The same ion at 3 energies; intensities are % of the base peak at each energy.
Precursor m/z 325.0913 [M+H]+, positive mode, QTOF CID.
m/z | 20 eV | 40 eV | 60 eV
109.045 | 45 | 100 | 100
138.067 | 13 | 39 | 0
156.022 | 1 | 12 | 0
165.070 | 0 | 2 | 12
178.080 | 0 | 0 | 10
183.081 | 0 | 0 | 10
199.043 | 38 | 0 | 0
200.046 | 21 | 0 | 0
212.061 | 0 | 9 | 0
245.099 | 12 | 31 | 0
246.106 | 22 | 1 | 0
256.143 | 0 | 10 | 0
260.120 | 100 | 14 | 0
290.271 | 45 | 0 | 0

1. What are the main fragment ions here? 199.043 C9H11O3S+; 138.067 C8H10O2+; 109.045 C7H6F+
2. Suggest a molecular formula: C16H17FO4S
3. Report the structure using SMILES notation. COc1cc(C)c(S(=O)(=O)Cc2ccccc2F)cc1OC
4. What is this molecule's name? 1-[(2-fluorophenyl)methanesulfonyl]-4,5-dimethoxy-2-methylbenzene
